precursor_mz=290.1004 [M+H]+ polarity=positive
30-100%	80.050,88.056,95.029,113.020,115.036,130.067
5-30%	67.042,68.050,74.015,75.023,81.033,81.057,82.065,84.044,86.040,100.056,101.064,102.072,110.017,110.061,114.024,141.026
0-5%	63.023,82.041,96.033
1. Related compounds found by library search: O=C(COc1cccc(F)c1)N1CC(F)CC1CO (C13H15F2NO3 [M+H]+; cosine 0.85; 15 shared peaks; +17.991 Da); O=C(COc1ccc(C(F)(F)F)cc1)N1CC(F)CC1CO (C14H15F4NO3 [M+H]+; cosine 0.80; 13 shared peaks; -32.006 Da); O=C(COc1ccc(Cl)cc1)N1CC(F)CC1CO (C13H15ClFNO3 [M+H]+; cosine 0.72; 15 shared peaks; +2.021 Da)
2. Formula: C13H14F3NO3
3. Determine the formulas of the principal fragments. 130.067 C6H9FNO+; 115.036 C6H5F2+; 113.020 C6H3F2+; 95.029 C6H4F+; 80.050 C5H6N+
4. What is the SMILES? O=C(COc1ccc(F)cc1F)N1CC(F)CC1CO
5. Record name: 2-(2,4-difluorophenoxy)-1-[(2S,4S)-4-fluoro-2-(hydroxymethyl)pyrrolidin-1-yl]ethan-1-one
6. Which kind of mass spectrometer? Bruker timsTOF Pro 2
7. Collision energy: 60 eV
8. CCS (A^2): 159.5
